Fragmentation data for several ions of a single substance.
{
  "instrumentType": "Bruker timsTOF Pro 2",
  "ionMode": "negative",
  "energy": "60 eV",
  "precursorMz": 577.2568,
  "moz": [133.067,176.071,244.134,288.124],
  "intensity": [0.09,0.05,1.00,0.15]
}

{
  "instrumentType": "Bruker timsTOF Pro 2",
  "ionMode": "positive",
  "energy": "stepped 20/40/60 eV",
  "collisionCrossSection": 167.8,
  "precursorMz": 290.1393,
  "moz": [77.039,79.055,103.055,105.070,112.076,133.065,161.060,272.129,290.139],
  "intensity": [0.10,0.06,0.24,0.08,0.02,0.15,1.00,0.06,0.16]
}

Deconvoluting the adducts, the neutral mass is 289.1320 from 577.2568 as [2M-H]-, 289.1320 from 290.1393 as [M+H]+.
1. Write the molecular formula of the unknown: C16H19NO4
2. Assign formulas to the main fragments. from the [2M-H]- precursor, 288.124 C16H18NO4-, 244.134 C15H18NO2-, 176.071 C10H10NO2-, 133.067 C9H9O-
3. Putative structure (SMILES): O=C(O)C1CCCN(C(=O)c2ccc3c(c2)CCOC3)C1
